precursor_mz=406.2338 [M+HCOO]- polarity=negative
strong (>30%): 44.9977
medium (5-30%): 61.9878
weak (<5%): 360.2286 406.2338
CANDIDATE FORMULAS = C10H29F2N9O3 (-1.5 ppm), C13H28FN9O2 (+1.7 ppm), C20H34ClF2N (+2.3 ppm), C20H31N3O3 (-2.6 ppm), C13H31N9OS (-4.5 ppm); 11 CHNOPSFCl formulas within 5 ppm
FORMULA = C20H31N3O3
FRAGMENTS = 360.2286 C20H30N3O3-
GROUPS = amide, methoxy, urea, benzene ring, piperidine
SMILES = c1cc(CC2CCN(C(=O)NCCNC(=O)C(C)C)CC2)ccc1OC
INSTRUMENT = Orbitrap ID-X
COLLISION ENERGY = NCE 15%
